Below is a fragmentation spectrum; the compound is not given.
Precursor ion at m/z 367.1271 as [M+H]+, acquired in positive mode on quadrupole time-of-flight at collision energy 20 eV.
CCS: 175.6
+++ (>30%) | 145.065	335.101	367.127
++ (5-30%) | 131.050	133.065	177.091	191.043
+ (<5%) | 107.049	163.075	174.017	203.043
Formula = C18H17F3N2O3
Smiles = COCC1(NC(=O)c2cccc(C(F)(F)F)n2)COc2ccccc2C1
Name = N-[3-(methoxymethyl)-3,4-dihydro-2H-1-benzopyran-3-yl]-6-(trifluoromethyl)pyridine-2-carboxamide
